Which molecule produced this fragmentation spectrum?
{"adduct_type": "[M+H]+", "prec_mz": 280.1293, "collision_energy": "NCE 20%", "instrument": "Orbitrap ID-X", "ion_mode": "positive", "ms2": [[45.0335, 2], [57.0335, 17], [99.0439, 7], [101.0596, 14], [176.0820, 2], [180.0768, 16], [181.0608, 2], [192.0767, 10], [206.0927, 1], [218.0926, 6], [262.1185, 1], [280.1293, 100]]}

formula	C13H17N3O4
groups	amide, pyrimidine
smiles	O=C(NCC1COCCO1)c1cc(=O)[nH]c(C2CC2)n1
